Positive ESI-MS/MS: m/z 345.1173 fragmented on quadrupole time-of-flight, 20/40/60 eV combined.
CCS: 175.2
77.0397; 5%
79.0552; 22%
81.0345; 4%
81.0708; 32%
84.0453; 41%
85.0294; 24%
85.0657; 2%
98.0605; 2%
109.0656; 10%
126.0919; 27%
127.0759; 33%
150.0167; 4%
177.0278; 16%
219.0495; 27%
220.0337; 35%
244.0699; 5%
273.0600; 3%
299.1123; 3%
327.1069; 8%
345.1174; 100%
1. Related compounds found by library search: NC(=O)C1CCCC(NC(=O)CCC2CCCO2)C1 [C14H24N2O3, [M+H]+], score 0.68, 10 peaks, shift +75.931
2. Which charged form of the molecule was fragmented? [M+H]+
3. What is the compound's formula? C14H15F3N4O3
4. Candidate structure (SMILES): FC(F)(F)COc1cnc(-c2noc(CCC3CCCO3)n2)cn1
